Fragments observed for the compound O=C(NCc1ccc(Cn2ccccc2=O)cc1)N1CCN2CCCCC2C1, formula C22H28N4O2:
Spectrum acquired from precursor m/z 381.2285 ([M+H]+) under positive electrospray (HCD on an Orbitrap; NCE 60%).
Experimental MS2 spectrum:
+++, over 30%: m/z 141.1383
++, 5 to 30%: m/z 98.0961 139.1227
